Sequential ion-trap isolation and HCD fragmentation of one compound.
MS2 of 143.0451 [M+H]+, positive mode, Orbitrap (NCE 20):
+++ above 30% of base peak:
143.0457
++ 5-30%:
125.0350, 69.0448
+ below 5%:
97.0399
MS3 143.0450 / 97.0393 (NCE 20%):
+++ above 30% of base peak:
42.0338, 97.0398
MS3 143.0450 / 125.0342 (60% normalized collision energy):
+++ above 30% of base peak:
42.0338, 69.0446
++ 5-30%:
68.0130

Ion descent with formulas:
C5H7N2O3+, minus CH2O2 gives C4H5N2O+
C5H7N2O3+, minus H2O gives C5H5N2O2+
FORMULA: C5H6N2O3
SMILES: OC(=O)c1cn(C)c(=O)[nH]1
